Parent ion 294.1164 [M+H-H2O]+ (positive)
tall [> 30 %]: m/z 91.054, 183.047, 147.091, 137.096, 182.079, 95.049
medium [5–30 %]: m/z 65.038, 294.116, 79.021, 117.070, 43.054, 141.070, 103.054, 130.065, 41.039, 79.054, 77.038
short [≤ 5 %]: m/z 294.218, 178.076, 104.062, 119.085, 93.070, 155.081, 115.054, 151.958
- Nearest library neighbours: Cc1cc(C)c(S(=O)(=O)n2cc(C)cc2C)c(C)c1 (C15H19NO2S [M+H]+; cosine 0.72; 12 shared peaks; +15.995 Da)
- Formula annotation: C15H21NO4S
- What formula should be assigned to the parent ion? C15H20NO3S+
- Write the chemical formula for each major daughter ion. 183.047 C9H11O2S+, 117.070 C9H9+, 103.054 C8H7+, 95.049 C6H7O+, 91.054 C7H7+, 65.038 C5H5+, 43.054 C3H7+, 41.039 C3H5+
- SMILES: CC(C)c1ccc(S(=O)(=O)NC2CCC(C(=O)O)C2)cc1
- MS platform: Orbitrap ID-X, MSn scans merged into one pseudo-MS2
- Which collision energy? stepped or merged NCE 20/30/40/60
